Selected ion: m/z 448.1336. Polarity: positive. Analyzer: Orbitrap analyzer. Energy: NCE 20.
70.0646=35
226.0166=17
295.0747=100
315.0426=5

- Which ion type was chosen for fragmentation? [M+H]+
- Computed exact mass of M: 447.1264
- Which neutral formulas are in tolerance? C14H30N3O7PS2 (+0.1 ppm), C21H22FN3O5S (-0.2 ppm), C17H21N9O2S2 (+0.8 ppm), C15H26N7O3PS2 (-2.9 ppm), C13H22Cl2F3N9O (-3.0 ppm); 128 CHNOPSFCl formulas within 5 ppm
- Which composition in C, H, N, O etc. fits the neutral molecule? C21H22FN3O5S
- Determine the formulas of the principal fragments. 295.0747 C13H15N2O4S+; 226.0166 C9H8NO4S+; 70.0646 C4H8N+
- Anyone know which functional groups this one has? amide; lactam; sulfonamide; benzene ring; pyrrolidine; aryl fluoride
- Tentative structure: Cc1ccc(NC(=O)C2CCCN2S(=O)(=O)c2cc3c(cc2C)NC(=O)CO3)cc1F
